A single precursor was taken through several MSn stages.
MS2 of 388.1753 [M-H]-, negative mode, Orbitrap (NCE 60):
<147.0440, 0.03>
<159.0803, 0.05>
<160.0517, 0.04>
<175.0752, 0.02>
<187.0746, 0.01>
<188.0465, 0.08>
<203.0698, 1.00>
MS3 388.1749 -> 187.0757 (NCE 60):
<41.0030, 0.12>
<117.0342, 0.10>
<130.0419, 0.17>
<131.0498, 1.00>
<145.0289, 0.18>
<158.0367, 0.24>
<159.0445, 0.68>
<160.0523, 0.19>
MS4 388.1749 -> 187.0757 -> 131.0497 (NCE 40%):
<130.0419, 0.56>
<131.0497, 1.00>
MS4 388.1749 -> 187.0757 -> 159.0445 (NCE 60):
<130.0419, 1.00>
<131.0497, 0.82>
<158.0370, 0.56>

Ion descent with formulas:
C21H26NO6- -(C9H15NO4)-> C12H11O2- -(C3H4O)-> C9H7O-
C21H26NO6- -(C9H15NO4)-> C12H11O2- -(C2H4)-> C10H7O2-
1. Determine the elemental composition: C21H27NO6
2. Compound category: Carboxylic acids and derivatives
3. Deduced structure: CCc1cc(=O)oc2c(C)c(OC(C)C(=O)NC(CC(C)C)C(=O)O)ccc12
4. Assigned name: EiM07-16861
